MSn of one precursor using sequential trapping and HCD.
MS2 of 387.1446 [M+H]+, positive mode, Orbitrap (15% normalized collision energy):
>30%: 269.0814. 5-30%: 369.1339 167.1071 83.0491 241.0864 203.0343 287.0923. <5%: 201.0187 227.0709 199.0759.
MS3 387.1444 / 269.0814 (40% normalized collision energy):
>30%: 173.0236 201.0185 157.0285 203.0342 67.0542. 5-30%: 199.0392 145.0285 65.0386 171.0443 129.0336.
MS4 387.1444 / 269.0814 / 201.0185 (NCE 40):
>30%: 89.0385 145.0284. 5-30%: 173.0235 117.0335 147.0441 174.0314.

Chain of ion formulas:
C21H23O7+, minus C5H10O3 gives C16H13O4+, minus C5H8 gives C11H5O4+
1. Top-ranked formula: C21H22O7
2. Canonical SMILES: O(C(=O)C(C)=CC)C(C)(C)C(O)COc1c2occc2cc2ccc(=O)oc12
3. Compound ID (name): [3-hydroxy-2-methyl-4-(7-oxofuro[3,2-g]chromen-9-yl)oxybutan-2-yl] (Z)-2-methylbut-2-enoate
